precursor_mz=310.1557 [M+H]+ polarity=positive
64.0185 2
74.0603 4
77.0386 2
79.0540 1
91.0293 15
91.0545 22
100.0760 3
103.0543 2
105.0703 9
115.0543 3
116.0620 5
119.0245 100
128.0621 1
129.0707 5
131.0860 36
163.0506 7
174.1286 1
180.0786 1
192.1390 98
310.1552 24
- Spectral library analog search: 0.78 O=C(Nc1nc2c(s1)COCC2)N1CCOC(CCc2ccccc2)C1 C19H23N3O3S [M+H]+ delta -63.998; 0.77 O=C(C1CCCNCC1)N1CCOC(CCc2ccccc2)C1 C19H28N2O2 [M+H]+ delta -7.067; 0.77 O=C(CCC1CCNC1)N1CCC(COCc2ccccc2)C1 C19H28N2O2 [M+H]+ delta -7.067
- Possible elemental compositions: C18H19N3O2 (+2.3 ppm), C13H25FNO4P (-6.8 ppm), C11H24FN5S2 (+8.8 ppm); 26 CHNOPSFCl formulas within 10 ppm
- Formula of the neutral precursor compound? C18H19N3O2
- Formula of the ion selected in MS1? C18H20N3O2+
- Which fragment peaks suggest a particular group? 100.0760 = methylene-morpholinium; 91.0545 = benzyl/tropylium
- Structure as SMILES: N#Cc1cc(C(=O)N2CCOC(CCc3ccccc3)C2)c[nH]1
- MS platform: Bruker timsTOF Pro 2
- CE: 20/40/60 eV combined
- Collision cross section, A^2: 173.1
